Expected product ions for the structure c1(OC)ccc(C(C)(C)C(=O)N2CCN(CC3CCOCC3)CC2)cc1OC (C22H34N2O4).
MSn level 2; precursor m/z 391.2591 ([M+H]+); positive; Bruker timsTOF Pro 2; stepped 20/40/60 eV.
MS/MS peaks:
intense [> 30 %]:
179.1076, 391.2597
moderate [5–30 %]:
151.0760, 164.0839, 139.0759, 124.0525
faint [≤ 5 %]:
147.0811, 148.0888, 138.0683, 149.0605, 136.0526, 121.0654
Collision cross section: 195.8
